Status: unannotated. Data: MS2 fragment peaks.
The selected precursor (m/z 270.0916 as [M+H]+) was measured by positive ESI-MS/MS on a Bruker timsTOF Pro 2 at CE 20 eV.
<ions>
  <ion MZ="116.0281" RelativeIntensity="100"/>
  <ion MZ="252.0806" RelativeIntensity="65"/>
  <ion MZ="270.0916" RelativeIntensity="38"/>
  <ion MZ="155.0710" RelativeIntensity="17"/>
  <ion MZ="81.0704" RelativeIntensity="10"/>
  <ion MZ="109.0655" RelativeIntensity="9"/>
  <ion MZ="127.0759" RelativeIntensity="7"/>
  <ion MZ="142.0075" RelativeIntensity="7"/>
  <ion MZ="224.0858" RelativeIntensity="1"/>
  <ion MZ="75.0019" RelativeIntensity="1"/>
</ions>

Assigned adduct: [M+H]+. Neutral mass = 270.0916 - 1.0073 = 269.0843 Da.
27 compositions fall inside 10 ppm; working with C11H15N3O3S (+3.4 ppm; RDBE 6).
Product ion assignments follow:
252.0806 C11H14N3O2S+, loss of water (H2O)
155.0710 C8H11O3+, loss of C3H5N3S
142.0075 C4H4N3OS+, loss of C7H12O2
127.0759 C7H11O2+, loss of C4H5N3OS
116.0281 C3H6N3S+, loss of C8H10O3
109.0655 C7H9O+, loss of C4H7N3O2S
81.0704 C6H9+, loss of C5H7N3O3S
Our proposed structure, Cc1nnc(NC(=O)C2CCCCC2C(=O)O)s1, matches the formula C11H15N3O3S.
